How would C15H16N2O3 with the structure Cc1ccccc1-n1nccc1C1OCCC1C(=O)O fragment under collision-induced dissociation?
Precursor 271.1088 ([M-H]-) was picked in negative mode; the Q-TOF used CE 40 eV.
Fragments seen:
abundant:
197.1091 [C13H13N2-]
less abundant:
81.0465 [C4H5N2-],93.0463 [C5H5N2-],106.0537 [C6H6N2-],115.0557,116.0496,130.0657,144.0814,170.0973,181.0769 [C12H9N2-],182.0844,195.0919 [C13H11N2-]
low abundance:
80.0373,106.0664,129.0581,142.0660 [C10H8N-]
CCS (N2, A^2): 165.0
